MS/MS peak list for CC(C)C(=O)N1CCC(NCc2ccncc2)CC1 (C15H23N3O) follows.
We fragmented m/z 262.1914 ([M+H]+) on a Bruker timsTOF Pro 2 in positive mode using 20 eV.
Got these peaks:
Dominant, 30-100%:
108.069 [C6H8N2+] 262.192 [C15H24N3O+]
Intermediate, 5-30%:
84.081 [C5H10N+] 109.077 [C6H9N2+] 154.124 [C9H16NO+] 192.151 [C11H18N3+]
Minor, 0-5%:
80.050 [C5H6N+] 107.061 [C6H7N2+] 175.124 [C11H15N2+]
